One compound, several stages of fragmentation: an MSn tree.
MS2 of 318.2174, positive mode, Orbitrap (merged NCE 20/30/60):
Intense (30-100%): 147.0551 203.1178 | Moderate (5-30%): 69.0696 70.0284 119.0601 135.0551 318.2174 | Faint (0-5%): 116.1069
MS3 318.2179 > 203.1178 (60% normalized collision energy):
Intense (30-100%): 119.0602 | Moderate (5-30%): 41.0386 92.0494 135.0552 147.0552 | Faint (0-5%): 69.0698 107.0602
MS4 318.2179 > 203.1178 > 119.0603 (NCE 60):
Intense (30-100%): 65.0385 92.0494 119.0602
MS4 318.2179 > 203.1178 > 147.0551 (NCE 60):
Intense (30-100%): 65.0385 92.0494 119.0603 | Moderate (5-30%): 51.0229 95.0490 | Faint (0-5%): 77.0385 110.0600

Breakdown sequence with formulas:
C18H28N3O2+ -(C6H13NO)-> C12H15N2O+ -(C5H8O)-> C7H7N2+
C18H28N3O2+ -(C6H13NO)-> C12H15N2O+ -(C4H8)-> C8H7N2O+
{"adduct": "[M+H]+", "formula": "C18H27N3O2", "smiles": "CC1COCCN(C(=O)Nc2ccccc2N2CCCCC2)C1"}
